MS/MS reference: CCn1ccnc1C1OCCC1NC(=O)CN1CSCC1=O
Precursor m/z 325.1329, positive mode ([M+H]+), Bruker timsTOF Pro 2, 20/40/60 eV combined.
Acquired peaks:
- ion 325.1334: 100.0 [C14H21N4O3S+]
- ion 164.1187: 30.4 [C9H14N3+]
- ion 88.0215: 28.1 [C3H6NS+]
- ion 165.1055: 17.3
- ion 116.0166: 13.6 [C4H6NOS+]
- ion 182.1292: 12.9 [C9H16N3O+]
- ion 152.1185: 10.6 [C8H14N3+]
- ion 137.0713: 8.0 [C7H9N2O+]
- ion 307.1227: 7.4 [C14H19N4O2S+]
- ion 137.1079: 7.1 [C8H13N2+]
- ion 97.0761: 6.0 [C5H9N2+]
- ion 109.0760: 4.6 [C6H9N2+]
Ion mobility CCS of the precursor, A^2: 173.6
